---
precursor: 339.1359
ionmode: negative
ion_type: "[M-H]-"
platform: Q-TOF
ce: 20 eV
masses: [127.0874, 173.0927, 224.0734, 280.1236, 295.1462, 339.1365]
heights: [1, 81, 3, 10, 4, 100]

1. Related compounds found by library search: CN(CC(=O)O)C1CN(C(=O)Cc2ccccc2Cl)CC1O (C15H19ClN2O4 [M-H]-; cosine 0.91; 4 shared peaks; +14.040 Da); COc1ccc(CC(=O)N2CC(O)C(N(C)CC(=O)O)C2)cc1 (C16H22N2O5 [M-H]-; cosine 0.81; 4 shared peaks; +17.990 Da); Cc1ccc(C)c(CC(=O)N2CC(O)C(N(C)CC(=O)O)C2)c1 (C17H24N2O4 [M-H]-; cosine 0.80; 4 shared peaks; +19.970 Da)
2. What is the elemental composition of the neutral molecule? C16H21FN2O5
3. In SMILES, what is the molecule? COc1ccc(CC(=O)N2CC(O)C(N(C)CC(=O)O)C2)cc1F
